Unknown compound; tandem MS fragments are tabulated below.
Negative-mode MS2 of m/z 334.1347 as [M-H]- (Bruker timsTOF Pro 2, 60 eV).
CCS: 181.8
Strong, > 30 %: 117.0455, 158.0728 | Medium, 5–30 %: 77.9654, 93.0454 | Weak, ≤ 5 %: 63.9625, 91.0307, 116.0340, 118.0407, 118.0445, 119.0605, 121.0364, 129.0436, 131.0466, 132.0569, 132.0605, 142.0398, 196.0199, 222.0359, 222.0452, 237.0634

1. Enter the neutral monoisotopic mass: 335.1416
2. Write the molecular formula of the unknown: C15H21N5O2S
3. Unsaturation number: 8
4. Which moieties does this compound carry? secondary amine, sulfonamide, pyridine, pyrrolidine, pyrazole
5. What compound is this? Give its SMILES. Cc1c(S(=O)(=O)NC2CCNC2(C)C)cnn1-c1ccccn1
